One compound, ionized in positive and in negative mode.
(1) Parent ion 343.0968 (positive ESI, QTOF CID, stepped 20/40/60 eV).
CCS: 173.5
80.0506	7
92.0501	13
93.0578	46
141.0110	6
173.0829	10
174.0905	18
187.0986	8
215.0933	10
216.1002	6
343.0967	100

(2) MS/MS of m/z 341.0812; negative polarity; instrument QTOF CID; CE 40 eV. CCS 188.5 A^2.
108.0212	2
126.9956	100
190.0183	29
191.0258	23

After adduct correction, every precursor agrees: 342.0895 from 343.0968 as [M+H]+, 342.0885 from 341.0812 as [M-H]-.
{"formula": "C17H15ClN4O2", "fragments": "from the [M+H]+ precursor, 215.0933 C11H11N4O+; 187.0986 C10H11N4+; 173.0829 C9H9N4+; 93.0578 C6H7N+; 92.0501 C6H6N+", "smiles": "O=C(COc1ccc(Cl)cc1)Nc1ccn(Cc2ccncc2)n1", "name": "2-(4-chlorophenoxy)-N-{1-[(pyridin-4-yl)methyl]-1H-pyrazol-3-yl}acetamide"}
